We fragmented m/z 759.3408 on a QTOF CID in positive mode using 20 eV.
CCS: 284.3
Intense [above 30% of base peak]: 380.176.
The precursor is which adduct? [2M+H]+. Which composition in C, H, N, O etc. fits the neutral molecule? C17H25N5O3S.
